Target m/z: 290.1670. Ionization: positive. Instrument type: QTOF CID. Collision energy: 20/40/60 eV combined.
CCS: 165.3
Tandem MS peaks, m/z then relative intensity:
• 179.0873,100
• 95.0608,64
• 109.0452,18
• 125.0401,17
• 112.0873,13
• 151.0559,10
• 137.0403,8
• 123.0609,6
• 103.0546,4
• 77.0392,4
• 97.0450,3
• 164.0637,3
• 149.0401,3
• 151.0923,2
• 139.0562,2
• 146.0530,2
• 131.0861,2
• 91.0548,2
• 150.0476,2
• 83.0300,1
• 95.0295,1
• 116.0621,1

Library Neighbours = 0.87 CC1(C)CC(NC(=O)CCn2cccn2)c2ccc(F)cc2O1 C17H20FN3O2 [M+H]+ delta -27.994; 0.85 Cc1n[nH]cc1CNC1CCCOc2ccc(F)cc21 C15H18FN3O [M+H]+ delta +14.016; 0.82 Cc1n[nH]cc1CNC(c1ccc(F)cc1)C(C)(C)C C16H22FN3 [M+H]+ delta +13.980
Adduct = [M+H]+
Candidate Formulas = C16H20FN3O (+2.4 ppm), C14H25FNO2P (-3.4 ppm), C10H22F3N3O3 (-5.5 ppm); 13 CHNOPSFCl formulas within 10 ppm
Formula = C16H20FN3O
Fragments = 179.0873 C11H12FO+, 151.0559 C9H8FO+, 137.0403 C8H6FO+, 125.0401 C7H6FO+, 123.0609 C8H8F+, 112.0873 C5H10N3+, 109.0452 C7H6F+, 95.0608 C5H7N2+
Diagnostic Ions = 109.0452 = fluorobenzyl
Groups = secondary amine; benzene ring; imidazole; aryl fluoride
Smiles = Cn1cnc(CNC2CC(C)(C)Oc3ccc(F)cc32)c1
